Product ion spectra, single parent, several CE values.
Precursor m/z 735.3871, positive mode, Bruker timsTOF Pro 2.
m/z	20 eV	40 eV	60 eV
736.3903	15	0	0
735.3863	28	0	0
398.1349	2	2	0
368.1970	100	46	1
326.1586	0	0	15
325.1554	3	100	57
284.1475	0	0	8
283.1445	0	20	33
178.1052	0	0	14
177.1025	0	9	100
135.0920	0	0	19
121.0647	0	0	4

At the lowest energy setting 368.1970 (C21H26N3O3+) is the base peak; at the highest, 177.1025 (C10H13N2O+) is.
- Ion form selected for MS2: [2M+H]+
- Which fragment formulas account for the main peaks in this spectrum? 368.1970 C21H26N3O3+, 325.1554 C19H21N2O3+, 283.1445 C17H19N2O2+, 177.1025 C10H13N2O+, 135.0920 C8H11N2+
- Formula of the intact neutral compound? C21H25N3O3
- Structural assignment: COc1cccc(CC(=O)N2CCc3ccc(NC(=O)CC(C)N)cc32)c1
